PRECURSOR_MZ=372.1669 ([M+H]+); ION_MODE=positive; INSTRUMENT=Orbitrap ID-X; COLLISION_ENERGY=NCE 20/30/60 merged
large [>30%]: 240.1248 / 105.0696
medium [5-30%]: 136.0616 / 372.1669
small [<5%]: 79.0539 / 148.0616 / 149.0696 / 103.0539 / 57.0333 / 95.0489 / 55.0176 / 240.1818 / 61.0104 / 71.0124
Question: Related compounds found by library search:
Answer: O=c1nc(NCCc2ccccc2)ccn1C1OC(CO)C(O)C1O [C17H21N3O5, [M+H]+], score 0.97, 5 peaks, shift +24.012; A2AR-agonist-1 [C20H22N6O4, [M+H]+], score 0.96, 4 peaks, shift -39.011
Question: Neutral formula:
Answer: C18H21N5O4
Question: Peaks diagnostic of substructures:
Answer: 136.0616 = protonated adenine
Question: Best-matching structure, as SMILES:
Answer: OCC1OC(n2cnc3c(NCCc4ccccc4)ncnc32)C(O)C1O
